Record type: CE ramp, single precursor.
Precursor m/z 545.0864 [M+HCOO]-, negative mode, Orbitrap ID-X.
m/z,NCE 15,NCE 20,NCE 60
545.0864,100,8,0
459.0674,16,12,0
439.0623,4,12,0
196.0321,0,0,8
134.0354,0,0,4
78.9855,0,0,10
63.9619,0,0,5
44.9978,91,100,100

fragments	78.9855 CH3O2S-
formula	C21H20ClF3N4O3S
smiles	CS(=O)(=O)CCCn1c(Cn2c(=O)n(CC(F)(F)F)c3ccncc32)cc2cc(Cl)ccc21
name	Rilematovir
